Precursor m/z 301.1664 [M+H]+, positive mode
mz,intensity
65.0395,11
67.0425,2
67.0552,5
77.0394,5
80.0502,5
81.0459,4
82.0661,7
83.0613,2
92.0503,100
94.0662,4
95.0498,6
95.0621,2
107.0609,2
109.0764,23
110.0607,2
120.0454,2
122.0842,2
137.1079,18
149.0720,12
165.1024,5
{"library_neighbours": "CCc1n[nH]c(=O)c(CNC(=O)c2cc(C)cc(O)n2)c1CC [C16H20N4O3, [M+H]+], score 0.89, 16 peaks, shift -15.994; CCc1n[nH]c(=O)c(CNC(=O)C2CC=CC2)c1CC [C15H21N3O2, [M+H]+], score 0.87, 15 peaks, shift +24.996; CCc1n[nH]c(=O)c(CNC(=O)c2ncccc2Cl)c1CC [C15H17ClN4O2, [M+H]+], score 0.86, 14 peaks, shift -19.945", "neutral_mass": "300.1586", "formula": "C16H20N4O2", "precursor_ion": "C16H21N4O2+", "groups": "amide; pyridine", "smiles": "CCc1n[nH]c(=O)c(CNC(=O)c2cccc(C)n2)c1CC", "instrument": "Bruker timsTOF Pro 2", "collision_energy": "60 eV", "ccs": "173.1"}
